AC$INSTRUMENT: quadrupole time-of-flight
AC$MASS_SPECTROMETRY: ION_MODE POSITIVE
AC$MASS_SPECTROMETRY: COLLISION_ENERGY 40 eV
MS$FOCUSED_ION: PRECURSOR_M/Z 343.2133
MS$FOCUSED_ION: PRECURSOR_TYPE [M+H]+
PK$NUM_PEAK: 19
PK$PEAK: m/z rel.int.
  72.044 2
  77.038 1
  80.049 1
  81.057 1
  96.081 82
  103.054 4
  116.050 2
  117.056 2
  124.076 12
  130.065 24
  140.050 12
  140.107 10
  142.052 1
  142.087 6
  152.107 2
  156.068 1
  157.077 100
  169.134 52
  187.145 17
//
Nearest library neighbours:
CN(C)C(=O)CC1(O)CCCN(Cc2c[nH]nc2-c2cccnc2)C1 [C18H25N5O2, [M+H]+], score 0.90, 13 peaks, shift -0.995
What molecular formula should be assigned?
C19H26N4O2
Structural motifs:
amide; alcohol; tertiary amine; benzene ring; piperidine; pyrazole
Translate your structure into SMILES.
CN(C)C(=O)CC1(O)CCCN(Cc2c[nH]nc2-c2ccccc2)C1
